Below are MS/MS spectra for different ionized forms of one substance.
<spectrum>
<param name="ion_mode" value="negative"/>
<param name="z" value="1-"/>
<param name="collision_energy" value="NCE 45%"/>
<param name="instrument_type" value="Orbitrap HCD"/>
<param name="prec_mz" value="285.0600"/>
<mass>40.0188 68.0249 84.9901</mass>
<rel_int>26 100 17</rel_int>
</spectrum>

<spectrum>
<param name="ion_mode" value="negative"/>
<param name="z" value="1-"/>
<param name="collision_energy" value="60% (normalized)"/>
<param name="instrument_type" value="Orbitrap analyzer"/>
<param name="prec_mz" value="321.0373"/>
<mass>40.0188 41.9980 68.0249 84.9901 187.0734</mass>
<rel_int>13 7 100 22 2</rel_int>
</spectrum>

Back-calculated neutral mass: 286.0673 from 285.0600 as [M-H]-, 286.0679 from 321.0373 as [M+Cl]-.
1. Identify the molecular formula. C11H9F3N4O2
2. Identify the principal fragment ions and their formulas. from the [M+Cl]- precursor, 84.9901 CF3O-; 68.0249 C2H2N3-; 41.9980 CNO-; 40.0188 C2H2N-
3. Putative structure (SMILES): O=C(NCc1ccc(OC(F)(F)F)cc1)c1cn[nH]n1
